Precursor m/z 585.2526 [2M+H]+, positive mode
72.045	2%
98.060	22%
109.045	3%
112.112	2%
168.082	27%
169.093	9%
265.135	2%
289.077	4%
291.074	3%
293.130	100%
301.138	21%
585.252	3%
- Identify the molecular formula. C15H17FN2O3
- Do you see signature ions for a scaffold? 109.045 = fluorobenzyl
- SMILES: O=C1CCCC(C(=O)N2CCOc3cccc(F)c3C2)N1
- Which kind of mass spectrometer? Bruker timsTOF Pro 2
- Energy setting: 20/40/60 eV combined
- CCS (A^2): 228.1
